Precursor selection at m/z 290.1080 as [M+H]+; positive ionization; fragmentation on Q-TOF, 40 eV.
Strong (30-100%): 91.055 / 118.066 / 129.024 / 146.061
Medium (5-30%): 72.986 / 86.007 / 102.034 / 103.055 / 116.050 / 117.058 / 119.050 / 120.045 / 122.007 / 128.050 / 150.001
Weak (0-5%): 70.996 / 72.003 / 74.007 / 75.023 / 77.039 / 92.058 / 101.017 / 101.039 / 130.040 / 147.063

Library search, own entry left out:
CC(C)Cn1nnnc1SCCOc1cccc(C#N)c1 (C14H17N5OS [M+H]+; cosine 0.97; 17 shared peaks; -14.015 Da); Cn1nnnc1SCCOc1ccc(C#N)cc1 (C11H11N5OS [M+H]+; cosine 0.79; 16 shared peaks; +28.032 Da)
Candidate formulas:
C10H16FN5O2S (-0.5 ppm), C10H13F6N3 (-2.2 ppm), C13H15N5OS (+3.4 ppm), C8H21FN3O3PS (-6.2 ppm), C7H18Cl2FN7 (+7.8 ppm); 34 CHNOPSFCl formulas within 10 ppm
Molecular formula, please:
C13H15N5OS
Assign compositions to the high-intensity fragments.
146.061 C9H8NO+; 129.024 C3H5N4S+; 128.050 C9H6N+; 119.050 C8H7O+; 118.066 C8H8N+; 116.050 C8H6N+; 102.034 C7H4N+; 91.055 C7H7+
Substructure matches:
nitrile; thioether; benzene ring
Structural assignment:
CC(C)n1nnnc1SCCOc1cccc(C#N)c1
